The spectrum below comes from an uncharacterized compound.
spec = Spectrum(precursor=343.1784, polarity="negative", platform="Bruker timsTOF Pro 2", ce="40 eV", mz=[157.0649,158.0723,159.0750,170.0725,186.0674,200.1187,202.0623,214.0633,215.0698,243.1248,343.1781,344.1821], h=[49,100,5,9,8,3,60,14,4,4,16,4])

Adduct [M-H]- -> M = 343.1784 + 1.0073 = 344.1857 Da
Mass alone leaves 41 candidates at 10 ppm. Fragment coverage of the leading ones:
C11H24N10OS +0.4 ppm, 89%
C18H24N4O3 +2.4 ppm, 97%
C16H26F2N4S +3.1 ppm, 90%
Only C18H24N4O3 explains m/z 186.0674, assigning it to C10H8N3O-; C16H26F2N4S does not.
The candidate C18H24N4O3 wins on explained fragment intensity; error +2.4 ppm, RDBE 9.
So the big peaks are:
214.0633 C11H8N3O2-, loss of C7H15NO
202.0623 C10H8N3O2-, loss of C8H15NO
186.0674 C10H8N3O-, loss of C8H15NO2
170.0725 C10H8N3-, loss of C8H15NO3
158.0723 C9H8N3-, loss of C9H15NO3
Fragmentation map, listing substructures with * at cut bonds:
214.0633 *COC(=O)c1cccc(-c2n[nH]c(C)n2)c1
202.0623 *OC(=O)c1cccc(-c2n[nH]c(C)n2)c1
186.0674 *C(=O)c1cccc(-c2n[nH]c(C)n2)c1
158.0723 *c1cccc(-c2n[nH]c(C)n2)c1
Structure: Cc1nc(-c2cccc(C(=O)OCC(=O)N(C(C)C)C(C)C)c2)n[nH]1 (C18H24N4O3).
